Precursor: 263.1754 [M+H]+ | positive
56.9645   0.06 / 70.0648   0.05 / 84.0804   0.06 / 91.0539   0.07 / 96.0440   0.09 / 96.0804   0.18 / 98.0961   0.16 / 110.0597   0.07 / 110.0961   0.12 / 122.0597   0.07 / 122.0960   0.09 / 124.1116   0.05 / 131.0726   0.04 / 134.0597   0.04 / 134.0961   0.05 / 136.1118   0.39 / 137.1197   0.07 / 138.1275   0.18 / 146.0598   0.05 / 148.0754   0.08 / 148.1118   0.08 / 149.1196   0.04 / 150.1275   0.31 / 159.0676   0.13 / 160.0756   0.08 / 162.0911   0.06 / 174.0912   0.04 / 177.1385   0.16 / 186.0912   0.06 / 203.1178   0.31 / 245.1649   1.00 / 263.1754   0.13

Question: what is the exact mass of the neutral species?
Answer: 262.1681
Question: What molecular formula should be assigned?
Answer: C15H22N2O2
Question: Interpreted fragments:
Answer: 245.1649 C15H21N2O+, 150.1275 C10H16N+, 136.1118 C9H14N+
Question: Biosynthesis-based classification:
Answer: Alkaloids; Lysine alkaloids; Quinolizidine alkaloids
Question: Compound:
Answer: Oxysophocarpine
Question: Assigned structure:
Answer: O=C1C=CCC2C3CCC[N+]4([O-])CCCC(CN12)C34
Question: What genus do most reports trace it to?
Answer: Sophora
Question: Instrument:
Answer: Orbitrap ID-X
Question: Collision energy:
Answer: 60% (normalized)
